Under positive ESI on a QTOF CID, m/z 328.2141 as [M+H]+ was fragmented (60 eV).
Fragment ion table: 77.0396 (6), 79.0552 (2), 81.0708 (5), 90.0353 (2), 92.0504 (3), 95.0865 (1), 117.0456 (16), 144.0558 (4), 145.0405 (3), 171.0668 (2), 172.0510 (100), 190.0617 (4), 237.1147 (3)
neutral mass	327.2059
precursor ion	C18H26N5O+
fragments	237.1147 C14H13N4+, 172.0510 C9H6N3O+, 144.0558 C8H6N3+, 81.0708 C6H9+, 77.0396 C6H5+
diagnostic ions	77.0396 = phenyl
formula	C18H25N5O
rdbe	9
groups	amide; secondary amine; benzene ring; piperidine
smiles	CC1(C)CC(NC(=O)c2ncn(-c3ccccc3)n2)CC(C)(C)N1
